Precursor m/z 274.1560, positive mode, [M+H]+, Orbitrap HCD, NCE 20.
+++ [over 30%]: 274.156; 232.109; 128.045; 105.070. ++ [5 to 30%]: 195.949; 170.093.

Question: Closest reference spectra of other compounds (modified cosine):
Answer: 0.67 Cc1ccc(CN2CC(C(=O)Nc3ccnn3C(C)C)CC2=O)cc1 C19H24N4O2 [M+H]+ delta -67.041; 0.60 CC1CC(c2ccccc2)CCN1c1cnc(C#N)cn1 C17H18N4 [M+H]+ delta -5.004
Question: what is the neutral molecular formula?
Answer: C15H19N3O2
Question: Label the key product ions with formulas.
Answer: 232.109 C12H14N3O2+; 170.093 C7H12N3O2+; 128.045 C4H6N3O2+; 105.070 C8H9+
Question: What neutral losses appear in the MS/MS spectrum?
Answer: C3H6 (propene) to 232.109
Question: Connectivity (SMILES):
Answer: CC(Nc1cc(=O)n(C(C)C)c(=O)[nH]1)c1ccccc1
Question: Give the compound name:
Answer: Mavacamten
